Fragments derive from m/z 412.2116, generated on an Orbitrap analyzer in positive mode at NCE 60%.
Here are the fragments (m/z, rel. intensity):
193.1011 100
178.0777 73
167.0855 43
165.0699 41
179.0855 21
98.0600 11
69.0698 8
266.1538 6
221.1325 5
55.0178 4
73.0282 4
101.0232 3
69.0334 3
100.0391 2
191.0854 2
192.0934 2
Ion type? [M+H]+
Formulas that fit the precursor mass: C24H29NO5 (-0.6 ppm), C20H25F4N5 (-0.7 ppm), C15H28F3N7OS (+3.7 ppm), C13H31ClN9O2P (+4.0 ppm), C14H30ClF4N5O2 (+4.6 ppm); 35 CHNOPSFCl formulas within 5 ppm
What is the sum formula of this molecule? C24H29NO5
Ion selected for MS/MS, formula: C24H30NO5+
Determine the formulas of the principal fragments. 193.1011 C15H13+, 179.0855 C14H11+, 178.0777 C14H10+, 167.0855 C13H11+, 165.0699 C13H9+
SMILES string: CCOC(=O)C(C)CC(Cc1ccc(-c2ccccc2)cc1)NC(=O)CCC(=O)O
What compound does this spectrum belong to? Sacubitril
